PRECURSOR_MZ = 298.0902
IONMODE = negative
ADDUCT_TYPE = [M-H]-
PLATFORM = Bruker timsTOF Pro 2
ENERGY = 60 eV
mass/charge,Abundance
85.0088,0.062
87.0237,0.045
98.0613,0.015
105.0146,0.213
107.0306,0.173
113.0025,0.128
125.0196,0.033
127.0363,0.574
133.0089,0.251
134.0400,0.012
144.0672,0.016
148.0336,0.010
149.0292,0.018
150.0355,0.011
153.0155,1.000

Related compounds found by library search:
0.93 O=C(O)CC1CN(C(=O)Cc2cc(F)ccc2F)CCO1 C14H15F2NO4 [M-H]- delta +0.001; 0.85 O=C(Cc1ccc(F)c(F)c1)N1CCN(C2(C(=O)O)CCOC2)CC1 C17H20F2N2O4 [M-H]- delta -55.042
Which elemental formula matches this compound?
C14H15F2NO4
Identify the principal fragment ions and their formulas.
153.0155 C8H3F2O-, 133.0089 C8H2FO-, 127.0363 C7H5F2-
Candidate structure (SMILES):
O=C(O)CC1CN(C(=O)Cc2cccc(F)c2F)CCO1
